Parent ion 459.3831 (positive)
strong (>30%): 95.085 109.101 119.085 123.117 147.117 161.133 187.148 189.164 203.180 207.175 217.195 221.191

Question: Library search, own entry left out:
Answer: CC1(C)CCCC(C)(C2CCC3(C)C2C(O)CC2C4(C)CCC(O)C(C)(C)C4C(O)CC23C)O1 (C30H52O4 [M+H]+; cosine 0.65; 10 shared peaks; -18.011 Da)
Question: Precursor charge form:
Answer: [M+H-H2O]+
Question: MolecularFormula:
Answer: C30H52O4
Question: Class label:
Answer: Prenol lipids / Triterpenoids
Question: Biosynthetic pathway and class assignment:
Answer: Terpenoids / Triterpenoids / Dammarane and Protostane triterpenoids
Question: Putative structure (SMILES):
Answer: CC(C)=CCCC(C)(O)C1CCC2(C)C1C(O)CC1C3(C)CCC(O)C(C)(C)C3C(O)CC12C
Question: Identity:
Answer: Protopanaxatriol
Question: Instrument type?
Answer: Orbitrap ID-X
Question: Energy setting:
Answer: 30% (normalized)
